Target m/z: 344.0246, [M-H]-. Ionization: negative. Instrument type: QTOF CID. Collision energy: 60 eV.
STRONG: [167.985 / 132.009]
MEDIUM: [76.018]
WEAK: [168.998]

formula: C16H9ClFN3O3
rdbe: 13
groups: benzene ring; aryl fluoride; aryl chloride
smiles: O=c1oc2cc(Cl)ccc2n1Cc1nc(-c2ccc(F)cc2)no1
